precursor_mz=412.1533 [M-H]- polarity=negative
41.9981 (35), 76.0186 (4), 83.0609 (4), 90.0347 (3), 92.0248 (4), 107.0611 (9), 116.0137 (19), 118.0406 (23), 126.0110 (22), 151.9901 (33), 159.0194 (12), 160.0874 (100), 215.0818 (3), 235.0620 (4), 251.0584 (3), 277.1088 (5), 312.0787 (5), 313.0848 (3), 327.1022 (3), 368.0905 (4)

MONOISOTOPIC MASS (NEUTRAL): 413.1619. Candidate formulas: C15H29Cl2N5O4 (+2.2 ppm), C21H24ClN5O2 (-3.1 ppm), C15H28ClF4NO5 (+3.3 ppm), C12H26F3N3O9 (-3.7 ppm), C14H29ClF4N3O2P (-3.9 ppm); 67 CHNOPSFCl formulas within 5 ppm. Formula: C21H24ClN5O2. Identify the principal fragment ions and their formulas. 160.0874 C9H10N3-; 151.9901 C7H3ClNO-; 126.0110 C6H5ClN-; 118.0406 C6H4N3-; 41.9981 CNO-. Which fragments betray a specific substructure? 41.9981 = cyanate. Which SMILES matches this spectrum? CC(C)CNC(=O)c1ccc(NC(=O)c2cnc3c(cnn3C(C)C)c2)cc1Cl. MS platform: Orbitrap ID-X. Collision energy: NCE 60%.
